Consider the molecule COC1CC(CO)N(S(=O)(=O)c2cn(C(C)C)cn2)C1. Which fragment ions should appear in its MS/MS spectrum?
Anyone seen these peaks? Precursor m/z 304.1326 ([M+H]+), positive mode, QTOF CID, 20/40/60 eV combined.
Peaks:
m/z  intensity
80.0504  7
82.0660  6
130.9919  11
157.0439  9
159.0597  6
173.0389  13
191.0495  4
222.1612  4
254.0967  5
272.1070  9
286.1224  17
304.1329  100
Ion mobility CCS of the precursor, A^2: 166.6
